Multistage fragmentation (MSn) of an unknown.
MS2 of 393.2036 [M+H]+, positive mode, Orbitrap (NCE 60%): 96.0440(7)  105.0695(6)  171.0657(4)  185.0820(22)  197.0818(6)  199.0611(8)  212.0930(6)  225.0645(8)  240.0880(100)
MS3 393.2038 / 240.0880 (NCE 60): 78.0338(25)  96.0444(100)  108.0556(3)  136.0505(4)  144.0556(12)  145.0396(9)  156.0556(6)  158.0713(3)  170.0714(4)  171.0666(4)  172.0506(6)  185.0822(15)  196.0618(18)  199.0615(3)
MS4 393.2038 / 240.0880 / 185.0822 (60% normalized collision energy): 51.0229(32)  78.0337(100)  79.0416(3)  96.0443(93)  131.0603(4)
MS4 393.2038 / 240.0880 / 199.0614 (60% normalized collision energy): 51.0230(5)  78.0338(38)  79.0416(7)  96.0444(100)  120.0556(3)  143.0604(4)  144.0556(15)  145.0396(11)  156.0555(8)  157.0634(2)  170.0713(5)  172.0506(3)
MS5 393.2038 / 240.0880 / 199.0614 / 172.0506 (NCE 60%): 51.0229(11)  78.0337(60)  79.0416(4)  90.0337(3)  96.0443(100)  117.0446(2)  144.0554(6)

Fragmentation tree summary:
C21H25N6O2+, minus C9H15NO gives C12H10N5O+, minus C2HNO gives C10H9N4+
C21H25N6O2+, minus C9H15NO gives C12H10N5O+, minus C2H3N gives C10H7N4O+, minus CHN gives C9H6N3O+
1. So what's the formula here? C21H24N6O2
2. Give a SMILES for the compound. COC1C2CC3CN(C(=O)Nc4c(-c5cnn(C)c5)nc5ccccn45)C1C3C2
